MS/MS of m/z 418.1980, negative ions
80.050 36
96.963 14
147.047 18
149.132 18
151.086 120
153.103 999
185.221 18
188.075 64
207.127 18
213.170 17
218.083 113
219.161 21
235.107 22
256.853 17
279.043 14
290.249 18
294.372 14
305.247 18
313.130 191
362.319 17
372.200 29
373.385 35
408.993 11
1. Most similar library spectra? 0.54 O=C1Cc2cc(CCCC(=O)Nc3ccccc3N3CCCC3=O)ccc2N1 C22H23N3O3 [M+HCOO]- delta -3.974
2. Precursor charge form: [M+HCOO]-
3. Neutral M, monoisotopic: 373.2002
4. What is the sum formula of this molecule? C20H27N3O4
5. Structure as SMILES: CN1CC2C(CCCN2C(=O)NCC(C)(C)c2ccc3c(c2)OCO3)C1=O
6. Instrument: Bruker timsTOF Pro 2
7. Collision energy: 40 eV
8. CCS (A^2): 200.4
